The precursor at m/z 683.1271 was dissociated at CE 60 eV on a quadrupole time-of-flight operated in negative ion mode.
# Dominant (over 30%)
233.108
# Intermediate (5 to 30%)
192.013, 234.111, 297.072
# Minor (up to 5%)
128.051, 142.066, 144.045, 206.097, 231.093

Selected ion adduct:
[2M-H]-
Which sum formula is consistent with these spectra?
C17H14N2O4S
Canonical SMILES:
c1cc(S(=O)(=O)Nc2cccc(CC(=O)O)c2)c2ncccc2c1
